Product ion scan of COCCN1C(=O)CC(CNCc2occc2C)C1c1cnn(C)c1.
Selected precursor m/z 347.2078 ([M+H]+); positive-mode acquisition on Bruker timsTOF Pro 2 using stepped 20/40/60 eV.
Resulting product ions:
#m/z (Th)	Relative	label
253.166	7	C12H21N4O2+
224.140	9	C11H18N3O2+
192.114	3	C10H14N3O+
142.087	4	C7H12NO2+
121.077	4	C7H9N2+
95.050	100	C6H7O+
67.054	2	C5H7+
CCS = 183.8
